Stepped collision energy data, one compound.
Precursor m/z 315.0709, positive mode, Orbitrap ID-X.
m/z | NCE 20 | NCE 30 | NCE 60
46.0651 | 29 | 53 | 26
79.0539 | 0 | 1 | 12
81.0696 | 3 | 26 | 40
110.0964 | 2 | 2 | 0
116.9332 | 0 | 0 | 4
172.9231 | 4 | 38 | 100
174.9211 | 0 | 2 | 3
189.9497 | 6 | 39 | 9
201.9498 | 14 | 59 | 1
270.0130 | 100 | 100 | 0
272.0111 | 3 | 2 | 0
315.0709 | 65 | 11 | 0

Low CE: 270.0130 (C11H13BrNO2+) most intense. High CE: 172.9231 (C5H2BrO2+) most intense.
{"adduct": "[M+H]+", "fragments": "270.0130 C11H13BrNO2+, 201.9498 C6H5BrNO2+, 189.9497 C5H5BrNO2+, 172.9231 C5H2BrO2+, 81.0696 C6H9+, 79.0539 C6H7+, 46.0651 C2H8N+", "formula": "C13H19BrN2O2", "smiles": "CN(C)C1(CNC(=O)c2ccc(Br)o2)CCCC1"}
